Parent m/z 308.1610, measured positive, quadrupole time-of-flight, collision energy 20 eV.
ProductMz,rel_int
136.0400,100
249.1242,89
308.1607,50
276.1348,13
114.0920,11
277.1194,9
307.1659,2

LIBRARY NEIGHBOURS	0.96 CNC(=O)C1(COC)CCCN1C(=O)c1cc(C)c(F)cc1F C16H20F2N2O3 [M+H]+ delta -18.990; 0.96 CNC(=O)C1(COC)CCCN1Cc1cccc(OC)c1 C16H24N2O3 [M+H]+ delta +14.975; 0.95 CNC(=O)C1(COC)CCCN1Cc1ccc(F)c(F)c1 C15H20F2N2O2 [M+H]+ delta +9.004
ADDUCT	[M+H]+
NEUTRAL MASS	307.1532
CANDIDATE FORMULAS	C15H21N3O4 (+1.7 ppm), C16H17N7 (-2.7 ppm), C15H21F4NO (-7.2 ppm), C14H24F2NO2P (+8.0 ppm); 21 CHNOPSFCl formulas within 10 ppm
FORMULA	C15H21N3O4
SMILES	CNC(=O)C1(COC)CCCN1C(=O)c1ccc(OC)nc1
